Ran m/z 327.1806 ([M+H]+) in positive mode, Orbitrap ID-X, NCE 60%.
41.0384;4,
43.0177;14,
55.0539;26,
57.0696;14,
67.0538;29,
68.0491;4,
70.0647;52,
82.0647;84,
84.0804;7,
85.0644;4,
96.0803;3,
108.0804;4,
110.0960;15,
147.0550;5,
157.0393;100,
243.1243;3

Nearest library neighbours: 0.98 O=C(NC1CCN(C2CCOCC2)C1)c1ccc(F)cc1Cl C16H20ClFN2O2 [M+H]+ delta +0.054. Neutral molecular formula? C18H22N4O2. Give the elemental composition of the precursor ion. C18H23N4O2+. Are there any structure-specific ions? 70.0647 = pyrrolinium (proline/pyrrolidine immonium); 57.0696 = butyl cation. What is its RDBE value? 10. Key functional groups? amide, tertiary amine, benzene ring, pyrrolidine. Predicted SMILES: O=C(NC1CCN(C2CCOCC2)C1)c1ccc2nccnc2c1.
